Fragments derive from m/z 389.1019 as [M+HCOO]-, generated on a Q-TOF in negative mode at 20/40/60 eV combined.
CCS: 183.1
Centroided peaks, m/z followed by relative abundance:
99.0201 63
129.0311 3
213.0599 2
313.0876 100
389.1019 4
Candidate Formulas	C12H20ClF3N4S (-3.6 ppm), C14H18ClFN4O3 (-4.2 ppm), C17H19F3O2S (-6.1 ppm), C13H12F4N6O (+8.2 ppm), C20H21FS2 (-9.2 ppm); 88 CHNOPSFCl formulas within 10 ppm
Formula	C14H18ClFN4O3
Fragments	313.0876 C13H15ClFN4O2-; 99.0201 C3H3N2O2-
Smiles	NC(=O)NC(CO)C(=O)N1CCN(c2ccc(F)cc2Cl)CC1
